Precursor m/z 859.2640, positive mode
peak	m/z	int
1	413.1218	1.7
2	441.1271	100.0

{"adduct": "[2M+Na]+", "formula": "C19H17F3N6O2", "instrument": "Bruker timsTOF Pro 2", "collision_energy": "20 eV", "ccs": "272.5"}
